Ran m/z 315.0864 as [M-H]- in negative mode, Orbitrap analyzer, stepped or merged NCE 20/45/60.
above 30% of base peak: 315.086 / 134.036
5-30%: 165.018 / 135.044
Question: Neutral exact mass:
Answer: 316.0947
Question: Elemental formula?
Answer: C17H16O6
Question: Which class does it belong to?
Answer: Phenylpropanoids and polyketides / Flavonoids
Question: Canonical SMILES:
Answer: COc1cc(O)c2c(c1)OC(c1ccc(OC)c(O)c1)CC2=O
Question: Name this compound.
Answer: Persicogenin
